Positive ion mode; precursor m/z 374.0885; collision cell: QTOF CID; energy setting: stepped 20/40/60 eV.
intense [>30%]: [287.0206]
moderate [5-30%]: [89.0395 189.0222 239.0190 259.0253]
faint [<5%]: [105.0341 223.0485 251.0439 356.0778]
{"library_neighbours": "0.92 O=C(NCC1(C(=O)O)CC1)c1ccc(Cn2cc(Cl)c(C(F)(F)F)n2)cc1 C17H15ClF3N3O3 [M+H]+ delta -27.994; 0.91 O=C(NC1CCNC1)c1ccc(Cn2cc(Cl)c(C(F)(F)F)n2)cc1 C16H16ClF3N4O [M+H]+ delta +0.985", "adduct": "[M+H]+", "neutral_mass": "373.0805", "formula": "C16H15ClF3N3O2", "fragments": "356.0778 C16H14ClF3N3O+, 287.0206 C12H7ClF3N2O+, 259.0253 C11H7ClF3N2+", "neutral_losses": "H2O (water) to 356.0778", "smiles": "O=C(NC1(CO)CC1)c1ccc(Cn2cc(Cl)c(C(F)(F)F)n2)cc1"}
